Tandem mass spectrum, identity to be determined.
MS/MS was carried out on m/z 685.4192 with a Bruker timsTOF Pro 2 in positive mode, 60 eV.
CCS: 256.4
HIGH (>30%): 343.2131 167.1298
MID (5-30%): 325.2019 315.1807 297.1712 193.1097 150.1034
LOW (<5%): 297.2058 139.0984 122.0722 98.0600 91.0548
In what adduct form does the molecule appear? [2M+H]+
Composition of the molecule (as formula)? C19H26N4O2
Top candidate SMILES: Cn1c(CNC(=O)C(C)(O)CCc2ccccc2)nnc1C1CCC1
Record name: N-[(5-cyclobutyl-4-methyl-4H-1,2,4-triazol-3-yl)methyl]-2-hydroxy-2-methyl-4-phenylbutanamide
